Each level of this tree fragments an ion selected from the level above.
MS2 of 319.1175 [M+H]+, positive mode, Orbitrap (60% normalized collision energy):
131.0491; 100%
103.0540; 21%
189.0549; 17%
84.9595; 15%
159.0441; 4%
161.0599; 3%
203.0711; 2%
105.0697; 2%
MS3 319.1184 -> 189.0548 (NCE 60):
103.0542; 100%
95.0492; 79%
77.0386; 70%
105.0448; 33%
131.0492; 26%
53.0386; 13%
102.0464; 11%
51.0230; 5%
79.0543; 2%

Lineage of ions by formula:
C17H19O6+ -(C6H10O3)-> C11H9O3+
Give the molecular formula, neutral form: C17H18O6
Chemotaxonomic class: Coumarins and derivatives
Annotated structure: COc1ccc2ccc(=O)oc2c1C(OC(C)=O)C(=O)C(C)C
Name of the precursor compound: Hainanmurpanin
